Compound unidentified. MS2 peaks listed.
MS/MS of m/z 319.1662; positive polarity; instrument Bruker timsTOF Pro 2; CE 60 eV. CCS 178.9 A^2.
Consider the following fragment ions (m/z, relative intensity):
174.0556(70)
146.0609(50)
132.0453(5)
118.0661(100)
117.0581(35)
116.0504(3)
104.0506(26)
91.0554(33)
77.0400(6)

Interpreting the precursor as [M+H]+ gives M = 319.1662 - 1.0073, i.e. 318.1589 Da.
The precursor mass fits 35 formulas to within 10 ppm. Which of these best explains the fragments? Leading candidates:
C17H22N2O4 +3.0 ppm, 98%
C15H19FN6O -4.8 ppm, 100%
C11H23N6O3P +6.3 ppm, 80%
Parsimony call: C17H22N2O4 (+3.0 ppm, RDBE 8) beats C15H19FN6O, which covers the fragments equally but needs more heteroatom kinds.
Can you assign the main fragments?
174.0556 C10H8NO2+, loss of C7H15NO2
146.0609 C9H8NO+, loss of C8H15NO3
118.0661 C8H8N+, loss of C9H15NO4
117.0581 C8H7N+, loss of C9H16NO4
104.0506 C7H6N+, loss of C10H17NO4
91.0554 C7H7+, loss of C10H16N2O4; benzyl/tropylium
77.0400 C6H5+, loss of C11H18N2O4; phenyl
Assign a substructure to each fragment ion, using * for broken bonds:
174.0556 *C(=O)c1ccc2c(c1)CCC(=O)N2
146.0609 *c1ccc2c(c1)CCC(=O)N2
Final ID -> COCC1CC(OC)CN1C(=O)c1ccc2c(c1)CCC(=O)N2 | C17H22N2O4
Spatial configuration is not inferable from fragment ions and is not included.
